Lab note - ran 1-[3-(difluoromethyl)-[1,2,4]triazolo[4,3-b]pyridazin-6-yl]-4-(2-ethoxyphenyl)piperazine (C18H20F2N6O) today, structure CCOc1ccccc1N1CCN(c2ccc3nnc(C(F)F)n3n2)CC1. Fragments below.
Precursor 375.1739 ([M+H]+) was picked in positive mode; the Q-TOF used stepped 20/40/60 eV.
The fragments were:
abundant [above 30% of base peak]: 375.1756 [C18H21F2N6O+]
less abundant [5-30%]: 118.0659, 120.0452 [C7H6NO+], 134.0609 [C8H8NO+], 135.0685, 136.0765 [C8H10NO+], 164.1079 [C10H14NO+], 212.0753 [C8H8F2N5+]
low abundance [below 5%]: 91.0548, 148.0766 [C9H10NO+], 192.0690, 238.0908 [C10H10F2N5+]
